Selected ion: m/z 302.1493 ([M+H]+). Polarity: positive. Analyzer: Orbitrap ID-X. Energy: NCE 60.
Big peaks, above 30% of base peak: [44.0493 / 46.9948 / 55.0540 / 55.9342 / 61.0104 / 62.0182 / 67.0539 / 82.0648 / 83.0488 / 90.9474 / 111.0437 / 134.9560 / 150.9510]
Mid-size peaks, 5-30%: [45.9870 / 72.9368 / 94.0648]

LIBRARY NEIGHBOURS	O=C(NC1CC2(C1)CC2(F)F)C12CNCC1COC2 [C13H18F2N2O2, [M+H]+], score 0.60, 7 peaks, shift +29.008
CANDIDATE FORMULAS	C13H23ClF3NO (0.0 ppm), C16H19N3O3 (-2.1 ppm), C8H21ClFN7O2 (-3.0 ppm), C9H25ClN5O2P (-4.7 ppm); 14 CHNOPSFCl formulas within 5 ppm
FORMULA	C16H19N3O3
RDBE	9
GROUPS	secondary amine; benzene ring; pyrrolidine
SMILES	CCOc1ccc(-c2noc(C34CNCC3COC4)n2)cc1
